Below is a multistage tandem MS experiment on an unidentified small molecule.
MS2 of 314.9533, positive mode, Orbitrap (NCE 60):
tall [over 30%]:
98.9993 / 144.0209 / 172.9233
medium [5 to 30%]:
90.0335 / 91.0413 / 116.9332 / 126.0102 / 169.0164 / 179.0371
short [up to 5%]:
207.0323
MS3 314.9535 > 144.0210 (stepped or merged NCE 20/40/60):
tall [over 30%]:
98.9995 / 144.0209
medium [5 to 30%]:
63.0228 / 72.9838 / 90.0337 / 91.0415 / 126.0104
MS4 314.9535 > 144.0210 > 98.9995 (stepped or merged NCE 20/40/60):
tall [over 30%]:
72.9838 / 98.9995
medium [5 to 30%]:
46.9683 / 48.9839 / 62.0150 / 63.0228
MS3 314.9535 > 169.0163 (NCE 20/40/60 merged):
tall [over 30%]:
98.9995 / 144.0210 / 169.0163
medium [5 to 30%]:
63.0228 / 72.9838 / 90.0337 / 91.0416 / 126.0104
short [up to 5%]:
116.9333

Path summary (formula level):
C11H9BrClN2O2+ -(C4H3BrO)-> C7H6ClN2O+
- Adduct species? [M+H]+
- Determine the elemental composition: C11H8BrClN2O2
- Canonical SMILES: Cc1nc(NC(=O)c2ccc(Br)o2)ccc1Cl
